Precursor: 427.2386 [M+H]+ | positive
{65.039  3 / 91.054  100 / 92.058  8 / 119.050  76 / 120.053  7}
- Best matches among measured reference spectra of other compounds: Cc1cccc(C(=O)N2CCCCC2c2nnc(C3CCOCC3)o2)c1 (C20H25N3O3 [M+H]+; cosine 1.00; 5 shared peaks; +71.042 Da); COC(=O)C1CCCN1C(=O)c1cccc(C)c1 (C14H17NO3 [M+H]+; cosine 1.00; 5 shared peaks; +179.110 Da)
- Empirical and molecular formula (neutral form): C28H30N2O2
- Main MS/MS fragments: 119.050 C8H7O+; 91.054 C7H7+
- Do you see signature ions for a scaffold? 91.054 = benzyl/tropylium
- What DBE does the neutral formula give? 15
- Record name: N-benzyl-1-(2-methylbenzoyl)-N-(3-methylphenyl)piperidine-4-carboxamide
- Molecular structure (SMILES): Cc1cccc(N(Cc2ccccc2)C(=O)C2CCN(C(=O)c3ccccc3C)CC2)c1
- Instrument: Bruker timsTOF Pro 2
- Which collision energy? 60 eV
- Collision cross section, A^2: 210.4
